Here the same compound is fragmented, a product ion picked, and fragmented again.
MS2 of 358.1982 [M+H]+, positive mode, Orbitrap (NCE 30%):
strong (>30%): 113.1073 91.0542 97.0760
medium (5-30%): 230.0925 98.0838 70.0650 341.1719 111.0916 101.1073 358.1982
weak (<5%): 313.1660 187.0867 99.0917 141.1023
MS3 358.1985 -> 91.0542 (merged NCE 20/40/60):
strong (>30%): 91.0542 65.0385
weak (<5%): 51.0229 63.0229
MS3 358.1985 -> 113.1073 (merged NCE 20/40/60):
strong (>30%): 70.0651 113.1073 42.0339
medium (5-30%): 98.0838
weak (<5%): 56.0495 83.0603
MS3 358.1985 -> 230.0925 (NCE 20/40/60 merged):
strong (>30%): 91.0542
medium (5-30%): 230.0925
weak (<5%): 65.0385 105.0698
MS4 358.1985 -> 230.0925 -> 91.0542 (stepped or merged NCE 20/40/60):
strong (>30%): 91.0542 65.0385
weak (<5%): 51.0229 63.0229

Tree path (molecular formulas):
C17H24N7O2+ -(C10H17N7O2)-> C7H7+
C17H24N7O2+ -(C11H11N5O2)-> C6H13N2+
So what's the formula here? C17H23N7O2
Canonical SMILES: CN1CCN(CC(=O)Nc2c(C(N)=O)nnn2Cc2ccccc2)CC1
